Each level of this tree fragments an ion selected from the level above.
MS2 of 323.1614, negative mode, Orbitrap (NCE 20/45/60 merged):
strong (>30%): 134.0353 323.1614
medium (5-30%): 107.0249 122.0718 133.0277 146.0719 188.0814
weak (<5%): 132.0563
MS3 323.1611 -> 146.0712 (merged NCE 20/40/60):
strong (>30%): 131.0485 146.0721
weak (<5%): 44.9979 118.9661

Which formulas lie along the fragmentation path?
C17H19N6O- -(C9H11N3O)-> C8H8N3-
Adduct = [M-H]-
Formula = C17H20N6O
Smiles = CCc1cc(N2CCC(n3c(=O)[nH]c4cccnc43)CC2)ncn1
